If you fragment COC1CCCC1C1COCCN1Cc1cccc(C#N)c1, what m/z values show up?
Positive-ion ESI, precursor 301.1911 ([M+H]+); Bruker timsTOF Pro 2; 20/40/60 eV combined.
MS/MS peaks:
116.050 100 C8H6N+
201.103 93 C12H13N2O+
301.192 58 C18H25N2O2+
269.165 17 C17H21N2O+
89.040 15 C7H5+
159.092 7 C10H11N2+
